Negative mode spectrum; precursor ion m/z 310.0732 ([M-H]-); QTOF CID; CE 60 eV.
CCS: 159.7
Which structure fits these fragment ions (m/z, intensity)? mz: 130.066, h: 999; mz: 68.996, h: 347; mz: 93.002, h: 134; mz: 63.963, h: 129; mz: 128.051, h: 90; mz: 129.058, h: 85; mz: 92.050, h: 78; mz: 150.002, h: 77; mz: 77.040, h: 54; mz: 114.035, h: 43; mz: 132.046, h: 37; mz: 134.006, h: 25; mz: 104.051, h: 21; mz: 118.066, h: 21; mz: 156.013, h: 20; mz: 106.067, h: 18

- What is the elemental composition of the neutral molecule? C12H16F3NO3S
- Structure, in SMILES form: CCS(=O)(=O)c1ccccc1NCC(C)(O)C(F)(F)F
